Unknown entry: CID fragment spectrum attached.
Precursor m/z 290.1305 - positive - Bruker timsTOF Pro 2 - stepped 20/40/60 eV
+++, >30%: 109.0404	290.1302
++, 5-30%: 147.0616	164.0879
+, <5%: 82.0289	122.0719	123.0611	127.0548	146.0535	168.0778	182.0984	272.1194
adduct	[M+H]+
formula	C15H16FN3O2
smiles	Cc1[nH]ncc1C(=O)N1CC(O)CC1c1cccc(F)c1
